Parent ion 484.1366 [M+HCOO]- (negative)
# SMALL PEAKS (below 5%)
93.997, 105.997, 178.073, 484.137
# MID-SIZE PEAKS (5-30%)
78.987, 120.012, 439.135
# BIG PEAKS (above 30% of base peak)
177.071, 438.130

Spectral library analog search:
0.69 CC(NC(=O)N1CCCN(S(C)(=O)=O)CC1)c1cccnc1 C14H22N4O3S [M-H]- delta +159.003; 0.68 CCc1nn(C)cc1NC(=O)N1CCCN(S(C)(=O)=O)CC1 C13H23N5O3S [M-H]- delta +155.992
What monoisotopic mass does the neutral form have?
439.1377
So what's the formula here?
C20H23F2N3O4S
Please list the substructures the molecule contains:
sulfonamide, urea, benzene ring, aryl fluoride
Molecular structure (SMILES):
CS(=O)(=O)N1CCCN(C(=O)NCc2ccc(Oc3ccccc3F)c(F)c2)CC1
Identify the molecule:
N-{[3-fluoro-4-(2-fluorophenoxy)phenyl]methyl}-4-methanesulfonyl-1,4-diazepane-1-carboxamide
MS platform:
Bruker timsTOF Pro 2
Which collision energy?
20/40/60 eV combined
CCS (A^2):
205.1
